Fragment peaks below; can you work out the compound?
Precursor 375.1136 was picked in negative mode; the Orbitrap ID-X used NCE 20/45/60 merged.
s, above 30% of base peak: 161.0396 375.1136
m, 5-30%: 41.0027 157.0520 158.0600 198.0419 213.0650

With [M-H]- as the ion type, we get M = 375.1136 + 1.0073 = 376.1209.
Formula: C22H17FN2O3, -3.8 ppm, RDBE 15 (one of 63 candidates at 5 ppm).
MS2 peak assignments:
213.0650 C12H9N2O2-, loss of C10H7FO
198.0419 C11H6N2O2-, loss of C11H10FO
158.0600 C10H8NO-, loss of C12H8FNO2
157.0520 C10H7NO-, loss of C12H9FNO2
41.0027 C2HO-, loss of C20H15FN2O2
The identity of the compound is CN(Cc1cc(=O)[nH]c2ccccc12)C(=O)c1ccc(-c2ccc(F)cc2)o1, formula C22H17FN2O3.
